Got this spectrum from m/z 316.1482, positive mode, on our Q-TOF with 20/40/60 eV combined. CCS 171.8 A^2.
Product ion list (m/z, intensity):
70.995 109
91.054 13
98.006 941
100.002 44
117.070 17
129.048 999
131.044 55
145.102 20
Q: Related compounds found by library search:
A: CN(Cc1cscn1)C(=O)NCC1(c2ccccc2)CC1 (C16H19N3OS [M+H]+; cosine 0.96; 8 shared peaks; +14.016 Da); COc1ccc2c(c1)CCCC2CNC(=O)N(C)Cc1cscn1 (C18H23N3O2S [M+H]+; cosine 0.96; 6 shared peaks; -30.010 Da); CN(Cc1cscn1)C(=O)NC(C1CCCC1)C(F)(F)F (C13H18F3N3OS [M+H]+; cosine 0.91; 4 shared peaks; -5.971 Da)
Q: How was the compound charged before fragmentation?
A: [M+H]+
Q: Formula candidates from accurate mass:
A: C9H23ClFN7S (+0.3 ppm), C17H21N3OS (+1.2 ppm), C11H23F2N3O3S (-6.0 ppm), C10H18FN9S (+6.1 ppm); 34 CHNOPSFCl formulas within 10 ppm
Q: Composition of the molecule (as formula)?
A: C17H21N3OS
Q: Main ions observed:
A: 129.048 C5H9N2S+, 98.006 C4H4NS+
Q: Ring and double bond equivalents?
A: 9
Q: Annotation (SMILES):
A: C1CCc2ccccc2C1CNC(=O)N(C)Cc1cscn1
